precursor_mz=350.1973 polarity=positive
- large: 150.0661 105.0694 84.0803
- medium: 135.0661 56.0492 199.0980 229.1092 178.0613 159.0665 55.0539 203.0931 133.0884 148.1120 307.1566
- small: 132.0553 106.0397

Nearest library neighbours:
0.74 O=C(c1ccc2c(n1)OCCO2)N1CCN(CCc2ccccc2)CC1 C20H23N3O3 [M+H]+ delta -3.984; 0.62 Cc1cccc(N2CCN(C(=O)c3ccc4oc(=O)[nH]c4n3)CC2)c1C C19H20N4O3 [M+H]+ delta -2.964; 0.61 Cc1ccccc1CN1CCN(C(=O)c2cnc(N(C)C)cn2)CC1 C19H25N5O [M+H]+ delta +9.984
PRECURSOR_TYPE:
[M+H]+
Based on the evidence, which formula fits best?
C20H23N5O
Groups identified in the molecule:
amide; benzene ring; pyridine; piperidine
Structure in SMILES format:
CC(C(=O)N1CCC(Nc2cccn3ncnc23)CC1)c1ccccc1
Record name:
2-PHENYL-1-[4-({[1,2,4]TRIAZOLO[1,5-A]PYRIDIN-8-YL}AMINO)PIPERIDIN-1-YL]PROPAN-1-ONE
Which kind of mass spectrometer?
Orbitrap ID-X
Energy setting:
60% (normalized)
